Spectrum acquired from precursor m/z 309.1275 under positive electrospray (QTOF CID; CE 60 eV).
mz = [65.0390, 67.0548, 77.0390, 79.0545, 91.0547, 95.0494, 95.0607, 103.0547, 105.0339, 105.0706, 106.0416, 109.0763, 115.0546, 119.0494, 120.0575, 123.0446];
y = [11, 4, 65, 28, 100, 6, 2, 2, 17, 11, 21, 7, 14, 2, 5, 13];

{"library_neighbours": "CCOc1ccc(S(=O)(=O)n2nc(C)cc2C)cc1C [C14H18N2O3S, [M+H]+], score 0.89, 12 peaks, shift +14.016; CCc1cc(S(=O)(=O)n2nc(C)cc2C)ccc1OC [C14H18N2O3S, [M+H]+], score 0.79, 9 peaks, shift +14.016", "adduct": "[M+H]+", "formula": "C15H20N2O3S", "precursor_ion": "C15H21N2O3S+", "smiles": "CCOc1ccc(S(=O)(=O)n2cc(C)nc2CC)cc1C", "name": "1-(4-ethoxy-3-methylbenzenesulfonyl)-2-ethyl-4-methyl-1H-imidazole"}
